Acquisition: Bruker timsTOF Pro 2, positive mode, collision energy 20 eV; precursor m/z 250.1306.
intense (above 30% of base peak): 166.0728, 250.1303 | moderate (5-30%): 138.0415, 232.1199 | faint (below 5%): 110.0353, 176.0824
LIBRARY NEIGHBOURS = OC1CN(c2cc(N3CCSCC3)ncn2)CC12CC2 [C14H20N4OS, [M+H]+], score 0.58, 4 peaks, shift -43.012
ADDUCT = [M+H]+
CANDIDATE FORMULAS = C8H16FN5O3 (-1.6 ppm), C11H15N5O2 (+3.0 ppm), C10H20ClN3O2 (-4.3 ppm), C6H15F4N5O (+8.2 ppm); 8 CHNOPSFCl formulas within 10 ppm
FORMULA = C11H15N5O2
PRECURSOR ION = C11H16N5O2+
FRAGMENTS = 232.1199 C11H14N5O+; 166.0728 C6H8N5O+; 138.0415 C4H4N5O+
SMILES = CCn1nnc2c(=O)n(CC3(O)CCC3)cnc21
